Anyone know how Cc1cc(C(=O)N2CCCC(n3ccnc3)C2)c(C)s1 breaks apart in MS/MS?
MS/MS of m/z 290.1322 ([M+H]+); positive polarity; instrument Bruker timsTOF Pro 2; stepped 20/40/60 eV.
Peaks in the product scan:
139.022 100 C7H7OS+
222.095 20 C12H16NOS+
290.132 13 C15H20N3OS+
111.027 12 C6H7S+
141.019 5
77.039 5
67.054 3 C5H7+
78.046 3
